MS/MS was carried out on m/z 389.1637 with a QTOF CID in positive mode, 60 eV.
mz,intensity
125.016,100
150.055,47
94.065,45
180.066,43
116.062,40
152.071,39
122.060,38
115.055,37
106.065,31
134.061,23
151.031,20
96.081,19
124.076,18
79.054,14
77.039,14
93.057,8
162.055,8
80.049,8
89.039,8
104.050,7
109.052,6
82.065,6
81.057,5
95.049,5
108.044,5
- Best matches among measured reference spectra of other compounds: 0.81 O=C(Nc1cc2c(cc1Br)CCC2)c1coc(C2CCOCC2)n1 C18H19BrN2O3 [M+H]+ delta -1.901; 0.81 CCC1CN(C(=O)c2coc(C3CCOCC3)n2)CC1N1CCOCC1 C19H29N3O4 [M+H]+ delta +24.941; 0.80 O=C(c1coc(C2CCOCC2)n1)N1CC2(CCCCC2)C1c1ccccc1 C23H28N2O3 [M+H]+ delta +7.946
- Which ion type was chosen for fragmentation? [M+H]+
- Exact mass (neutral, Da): 388.1554
- Which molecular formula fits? C21H25ClN2O3
- Write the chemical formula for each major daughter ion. 180.066 C9H10NO3+, 152.071 C8H10NO2+, 150.055 C8H8NO2+, 125.016 C7H6Cl+, 122.060 C7H8NO+, 116.062 C9H8+, 115.055 C9H7+, 94.065 C6H8N+
- What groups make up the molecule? amide, benzene ring, aryl chloride
- Annotated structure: O=C(c1coc(C2CCOCC2)n1)N1CCCCCC1c1ccc(Cl)cc1
- Chemical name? 2-(4-chlorophenyl)-1-[2-(oxan-4-yl)-1,3-oxazole-4-carbonyl]azepane
